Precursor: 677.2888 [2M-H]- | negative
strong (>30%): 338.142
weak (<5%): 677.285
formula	C17H22FNO5
instrument	Bruker timsTOF Pro 2
collision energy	20 eV
ccs	249.3
